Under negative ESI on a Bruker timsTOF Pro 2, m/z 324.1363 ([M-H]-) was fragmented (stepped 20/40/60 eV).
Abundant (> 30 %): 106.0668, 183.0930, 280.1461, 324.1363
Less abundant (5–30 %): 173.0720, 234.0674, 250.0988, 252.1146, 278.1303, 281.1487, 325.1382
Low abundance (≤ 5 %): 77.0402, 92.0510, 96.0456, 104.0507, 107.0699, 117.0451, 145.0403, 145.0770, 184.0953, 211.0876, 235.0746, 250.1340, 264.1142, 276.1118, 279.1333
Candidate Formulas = C15H26ClF2NS (-2.1 ppm), C18H19N3O3 (+2.9 ppm), C13H25FNO5P (-5.7 ppm); 37 CHNOPSFCl formulas within 10 ppm
Formula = C18H19N3O3
Fragments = 280.1461 C17H18N3O-, 278.1303 C17H16N3O-, 183.0930 C12H11N2-, 173.0720 C10H9N2O-, 106.0668 C7H8N-
Neutral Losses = CO2 (carbon dioxide) to 280.1461, CH2O2 (formic acid (or H2O + CO)) to 278.1303
Groups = carboxylic acid, amide, aniline nitrogen, benzene ring, pyridine, pyrrolidine
Smiles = CN(c1ccccc1)c1ccc(C(=O)N2CCCC2C(=O)O)cn1
Name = (2R)-1-{6-[methyl(phenyl)amino]pyridine-3-carbonyl}pyrrolidine-2-carboxylic acid
